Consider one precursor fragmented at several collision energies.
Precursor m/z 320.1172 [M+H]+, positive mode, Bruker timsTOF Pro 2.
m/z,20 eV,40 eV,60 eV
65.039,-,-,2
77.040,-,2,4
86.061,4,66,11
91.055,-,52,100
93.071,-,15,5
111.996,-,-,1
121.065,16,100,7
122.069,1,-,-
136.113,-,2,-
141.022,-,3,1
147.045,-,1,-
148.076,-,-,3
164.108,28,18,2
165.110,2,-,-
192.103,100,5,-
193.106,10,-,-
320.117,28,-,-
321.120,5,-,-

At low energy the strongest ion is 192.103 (C11H14NO2+), but at high energy 91.055 (C7H7+) outgrows it.
Q: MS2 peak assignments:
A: 192.103 C11H14NO2+, 164.108 C10H14NO+, 121.065 C8H9O+, 93.071 C7H9+, 91.055 C7H7+, 86.061 C4H8NO+
Q: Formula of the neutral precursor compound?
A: C16H18ClN3O2
Q: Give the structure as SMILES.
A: CN(C)C(=O)COc1ccccc1CNc1cc(Cl)ccn1
